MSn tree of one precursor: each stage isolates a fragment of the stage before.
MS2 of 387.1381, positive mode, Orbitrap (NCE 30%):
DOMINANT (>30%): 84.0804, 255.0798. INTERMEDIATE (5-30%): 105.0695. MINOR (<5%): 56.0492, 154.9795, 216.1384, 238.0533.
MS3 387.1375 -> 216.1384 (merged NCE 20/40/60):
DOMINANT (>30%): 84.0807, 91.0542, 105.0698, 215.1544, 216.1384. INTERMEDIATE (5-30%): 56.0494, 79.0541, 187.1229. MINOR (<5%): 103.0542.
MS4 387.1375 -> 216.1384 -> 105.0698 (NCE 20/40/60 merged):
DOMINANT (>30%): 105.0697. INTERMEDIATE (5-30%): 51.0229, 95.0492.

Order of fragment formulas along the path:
C20H23N2O4S+ -(C6H5NO3S)-> C14H18NO+ -(C6H9NO)-> C8H9+
{"adduct": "[M+H]+", "formula": "C20H22N2O4S", "smiles": "c1ccccc1CCC(=O)N1CCC(NC(=O)c2ccc(C(=O)O)s2)CC1"}
